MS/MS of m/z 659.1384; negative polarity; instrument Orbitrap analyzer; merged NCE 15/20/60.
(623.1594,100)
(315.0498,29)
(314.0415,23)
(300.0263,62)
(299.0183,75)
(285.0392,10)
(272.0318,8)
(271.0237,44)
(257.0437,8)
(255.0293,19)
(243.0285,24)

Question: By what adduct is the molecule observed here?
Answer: [M+Cl]-
Question: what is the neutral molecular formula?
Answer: C28H32O16
Question: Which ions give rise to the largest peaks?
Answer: 623.1594 C28H31O16-, 272.0318 C14H8O6-, 255.0293 C14H7O5-
Question: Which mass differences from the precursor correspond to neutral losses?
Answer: ClH (hydrogen chloride) to 623.1594
Question: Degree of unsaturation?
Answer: 13
Question: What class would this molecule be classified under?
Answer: Flavonoid glycosides
Question: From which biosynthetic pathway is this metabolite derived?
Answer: Shikimates and Phenylpropanoids / Flavonoids / Flavonols
Question: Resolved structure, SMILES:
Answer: COc1cc(-c2oc3cc(O)cc(O)c3c(=O)c2OC2OC(COC3OC(C)C(O)C(O)C3O)C(O)C(O)C2O)ccc1O
Question: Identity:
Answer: Narcissoside
Question: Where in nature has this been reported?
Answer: Calendula officinalis, Ginkgo biloba, Artemisia capillaris and 44 more
